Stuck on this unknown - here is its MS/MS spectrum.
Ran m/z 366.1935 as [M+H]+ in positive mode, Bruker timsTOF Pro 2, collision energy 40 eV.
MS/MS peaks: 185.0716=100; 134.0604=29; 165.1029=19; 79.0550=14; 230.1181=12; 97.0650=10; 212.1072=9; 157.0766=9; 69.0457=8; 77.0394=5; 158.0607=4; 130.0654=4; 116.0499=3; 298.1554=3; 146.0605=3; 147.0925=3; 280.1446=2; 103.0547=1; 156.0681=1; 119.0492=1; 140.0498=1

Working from [M+H]+: M = 366.1935 - 1.0073 = 365.1862 Da.
Even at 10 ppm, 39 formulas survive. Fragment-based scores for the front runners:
C17H24FN5O3 -0.3 ppm, 94%
C18H28N3O3P -1.7 ppm, 94%
C20H23N5O2 +2.9 ppm, 97%
C17H27N5O2S -6.4 ppm, 94%
Equal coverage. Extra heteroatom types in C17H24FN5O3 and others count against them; C20H23N5O2 stands (+2.9 ppm, RDBE 12).
MS2 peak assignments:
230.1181 C14H16NO2+, loss of C6H8N4
185.0716 C11H9N2O+, loss of C9H15N3O
165.1029 C9H13N2O+, loss of C11H11N3O
134.0604 C8H8NO+, loss of C12H16N4O
79.0550 C6H7+, loss of C14H17N5O2
Give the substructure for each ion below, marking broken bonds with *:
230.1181 *Cc1ccccc1C(=O)NC1CC(C*)CC1O
185.0716 *C(=O)c1ccccc1Cn1cccn1
165.1029 *C1CC(Cn2cccn2)CC1O
134.0604 *Cc1ccccc1C(=O)N*
Answer: C20H23N5O2, C1(O)CC(Cn2cccn2)CC1NC(=O)c1ccccc1Cn1cccn1
